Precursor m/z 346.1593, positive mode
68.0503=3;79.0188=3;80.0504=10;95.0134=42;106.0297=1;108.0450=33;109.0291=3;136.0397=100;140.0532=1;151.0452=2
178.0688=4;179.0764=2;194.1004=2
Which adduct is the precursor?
[M+H]+
Give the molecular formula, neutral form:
C18H23N3O2S
Elemental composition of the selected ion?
C18H24N3O2S+
Assigned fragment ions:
178.0688 C10H12NS+; 136.0397 C7H6NO2+; 108.0450 C6H6NO+; 80.0504 C5H6N+; 79.0188 C5H3O+
Substructures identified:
amide, pyridine, piperidine, thiazole
Q: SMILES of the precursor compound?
CC(C)c1csc(C2CCCN(C(=O)c3ccc(=O)n(C)c3)C2)n1
MS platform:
Bruker timsTOF Pro 2
Which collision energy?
60 eV
Collision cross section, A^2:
183.8
